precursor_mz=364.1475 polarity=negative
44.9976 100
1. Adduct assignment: [M+HCOO]-
2. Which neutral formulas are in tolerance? C17H19F2N3O (-1.0 ppm), C9H21ClF3N7 (-1.9 ppm), C14H26ClN3OS (+2.5 ppm), C10H16F3N9 (+3.8 ppm), C14H20F3N3O2 (-4.6 ppm); 15 CHNOPSFCl formulas within 5 ppm
3. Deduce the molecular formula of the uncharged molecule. C17H19F2N3O
4. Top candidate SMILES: O=C(C1CCC(F)(F)CC1)N1CC(n2cnc3ccccc32)C1
5. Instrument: Orbitrap ID-X
6. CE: 15% (normalized)
